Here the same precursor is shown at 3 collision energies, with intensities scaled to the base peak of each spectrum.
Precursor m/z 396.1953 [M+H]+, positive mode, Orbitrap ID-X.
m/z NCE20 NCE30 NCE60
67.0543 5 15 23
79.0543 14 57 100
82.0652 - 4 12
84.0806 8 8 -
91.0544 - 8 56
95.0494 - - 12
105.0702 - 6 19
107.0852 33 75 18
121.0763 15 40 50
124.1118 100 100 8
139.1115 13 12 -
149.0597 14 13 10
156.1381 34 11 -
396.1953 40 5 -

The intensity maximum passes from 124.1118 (C8H14N+) at low energy to 79.0543 (C6H7+) at high energy.
Fragments	156.1381 C9H18NO+; 149.0597 C9H9O2+; 139.1115 C9H15O+; 124.1118 C8H14N+; 121.0763 C7H9N2+; 107.0852 C8H11+; 105.0702 C8H9+; 95.0494 C6H7O+
Formula	C19H29N3O4S
Smiles	CCS(=O)(=O)Nc1ccc(NC(=O)NC2C(C)C(OC)C23CCC3)cc1C
